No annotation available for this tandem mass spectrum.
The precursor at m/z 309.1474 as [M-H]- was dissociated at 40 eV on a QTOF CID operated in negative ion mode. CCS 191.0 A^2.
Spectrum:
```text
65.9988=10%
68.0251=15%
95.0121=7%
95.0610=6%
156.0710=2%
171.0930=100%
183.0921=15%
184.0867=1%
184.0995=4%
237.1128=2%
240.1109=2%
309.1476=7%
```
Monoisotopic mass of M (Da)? 310.1542. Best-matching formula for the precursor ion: C16H17N6O-. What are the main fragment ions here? 183.0921 C12H11N2-; 171.0930 C11H11N2-; 95.0610 C5H7N2-; 95.0121 C3HN3O-; 68.0251 C2H2N3-. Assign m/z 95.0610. C5H7N2-. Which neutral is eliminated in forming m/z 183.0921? C4H6N4O. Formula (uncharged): C16H18N6O. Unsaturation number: 11. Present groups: amide, benzene ring, pyrazole. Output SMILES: Cc1cc(C)n(-c2ccc(C(C)NC(=O)c3c[nH]nn3)cc2)n1.
